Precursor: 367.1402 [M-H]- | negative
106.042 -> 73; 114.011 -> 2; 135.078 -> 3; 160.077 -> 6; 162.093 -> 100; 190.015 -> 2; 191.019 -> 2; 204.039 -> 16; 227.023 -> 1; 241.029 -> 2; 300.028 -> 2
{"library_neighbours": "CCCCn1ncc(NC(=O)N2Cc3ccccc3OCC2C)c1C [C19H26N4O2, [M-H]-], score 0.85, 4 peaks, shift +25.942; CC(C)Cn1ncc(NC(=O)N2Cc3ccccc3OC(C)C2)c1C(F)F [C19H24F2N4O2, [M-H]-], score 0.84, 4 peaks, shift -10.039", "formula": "C17H19F3N4O2", "fragments": "204.039 C7H5F3N3O-, 162.093 C10H12NO-, 160.077 C10H10NO-", "smiles": "CC1CN(C(=O)NCc2cn(C)nc2C(F)(F)F)Cc2ccccc2O1", "instrument": "Bruker timsTOF Pro 2", "collision_energy": "40 eV", "ccs": "180.8"}
